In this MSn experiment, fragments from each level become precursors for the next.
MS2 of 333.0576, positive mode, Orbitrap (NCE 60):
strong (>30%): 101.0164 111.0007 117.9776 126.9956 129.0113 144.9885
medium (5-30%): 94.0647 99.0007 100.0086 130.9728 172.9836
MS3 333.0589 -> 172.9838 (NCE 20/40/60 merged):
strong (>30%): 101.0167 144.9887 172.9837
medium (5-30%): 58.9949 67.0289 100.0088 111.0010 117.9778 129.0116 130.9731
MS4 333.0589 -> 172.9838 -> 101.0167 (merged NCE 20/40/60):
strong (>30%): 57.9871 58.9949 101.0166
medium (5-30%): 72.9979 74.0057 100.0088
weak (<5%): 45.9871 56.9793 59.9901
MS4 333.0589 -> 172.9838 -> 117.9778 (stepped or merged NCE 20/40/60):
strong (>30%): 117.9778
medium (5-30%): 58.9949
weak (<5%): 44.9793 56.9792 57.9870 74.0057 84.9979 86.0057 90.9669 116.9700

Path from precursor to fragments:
C13H13N6OS2+ -(C8H8N4)-> C5H5N2OS2+ -(C2OS)-> C3H5N2S+
C13H13N6OS2+ -(C8H8N4)-> C5H5N2OS2+ -(C2HNO)-> C3H4NS2+
Ion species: [M+H]+. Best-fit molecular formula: C13H12N6OS2. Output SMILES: Cc1ccc(-n2nnnc2SCC(=O)Nc2nccs2)cc1. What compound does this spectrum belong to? 2-{[1-(4-methylphenyl)-1H-tetraazol-5-yl]sulfanyl}-N-(1,3-thiazol-2-yl)acetamide.
